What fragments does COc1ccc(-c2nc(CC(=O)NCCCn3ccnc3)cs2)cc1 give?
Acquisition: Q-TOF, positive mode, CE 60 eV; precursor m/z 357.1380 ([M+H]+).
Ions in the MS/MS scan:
70.9955  20 / 119.0381  2 / 134.0603  72 / 161.0295  2 / 177.0367  12 /
189.0248  4 / 204.0484  100 / 231.0599  7 / 232.0431  7
